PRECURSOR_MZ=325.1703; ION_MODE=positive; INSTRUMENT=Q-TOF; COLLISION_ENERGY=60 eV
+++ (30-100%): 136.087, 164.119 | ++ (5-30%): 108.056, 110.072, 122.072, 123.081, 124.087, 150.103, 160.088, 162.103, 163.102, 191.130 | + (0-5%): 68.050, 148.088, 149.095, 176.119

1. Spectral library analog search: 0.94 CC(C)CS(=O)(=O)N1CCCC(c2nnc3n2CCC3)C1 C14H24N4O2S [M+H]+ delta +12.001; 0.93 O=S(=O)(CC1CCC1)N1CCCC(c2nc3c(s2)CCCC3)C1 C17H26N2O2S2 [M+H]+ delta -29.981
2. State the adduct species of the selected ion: [M+H]+
3. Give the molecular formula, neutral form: C15H24N4O2S
4. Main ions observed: 164.119 C9H14N3+; 136.087 C7H10N3+; 110.072 C5H8N3+
5. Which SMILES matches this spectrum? O=S(=O)(CC1CCC1)N1CCCC(c2nnc3n2CCC3)C1
